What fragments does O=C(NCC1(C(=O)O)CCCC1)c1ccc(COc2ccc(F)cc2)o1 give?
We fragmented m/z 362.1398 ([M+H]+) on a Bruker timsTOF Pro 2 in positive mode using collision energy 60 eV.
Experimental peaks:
79.054 9 C6H7+
80.026 5 C5H4O+
81.070 11 C6H9+
95.013 9 C5H3O2+
97.046 5 C6H6F+
108.021 7
109.045 11 C7H6F+
112.039 5 C5H6NO2+
115.055 62
125.040 27 C7H6FO+
133.045 12
135.061 37
143.050 15 C10H7O+
145.045 33 C10H6F+
149.040 39
163.055 25 C10H8FO+
171.045 16
173.040 5 C11H6FO+
191.051 11 C11H8FO2+
219.046 100 C12H8FO3+
CCS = 186.5
